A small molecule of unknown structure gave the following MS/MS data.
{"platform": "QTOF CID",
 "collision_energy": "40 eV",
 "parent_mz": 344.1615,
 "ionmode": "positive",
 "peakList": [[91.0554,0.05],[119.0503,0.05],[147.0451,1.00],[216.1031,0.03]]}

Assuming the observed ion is [M+H]+, M is 344.1615 - 1.0073 = 343.1542 Da.
The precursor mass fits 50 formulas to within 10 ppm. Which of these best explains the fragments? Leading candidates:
C15H22FN3O5 -0.4 ppm, 100%
C18H21N3O4 +3.0 ppm, 100%
C18H22ClN5 -6.3 ppm, 100%
The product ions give C18H21N3O4 and C18H22ClN5 the same support; formula: C18H21N3O4 (+3.0 ppm, RDBE 10).
Subformula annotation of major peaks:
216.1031 C13H14NO2+, loss of C5H8N2O2
147.0451 C9H7O2+, loss of C9H15N3O2
119.0503 C8H7O+, loss of C10H15N3O3
91.0554 C7H7+, loss of C11H15N3O4; benzyl/tropylium
Fragment-to-structure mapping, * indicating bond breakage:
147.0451 *C(=O)c1ccc2c(c1)CCO2
119.0503 *c1ccc2c(c1)CCO2
Formula C18H21N3O4 - structure CCn1cc(OC2COCC2NC(=O)c2ccc3c(c2)CCO3)cn1.
Some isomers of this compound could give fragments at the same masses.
